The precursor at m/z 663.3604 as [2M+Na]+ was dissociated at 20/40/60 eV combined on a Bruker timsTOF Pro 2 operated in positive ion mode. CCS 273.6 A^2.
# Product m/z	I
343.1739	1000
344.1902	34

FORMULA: C16H24N4O3
PRECURSOR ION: C32H48N8NaO6+
FRAGMENTS: 343.1739 C16H24N4NaO3+
GROUPS: amide, tertiary amine, pyrrolidine
SMILES: CC(C)(C)c1cc(NC(=O)C(=O)NC2CCN(C3CC3)C2)no1
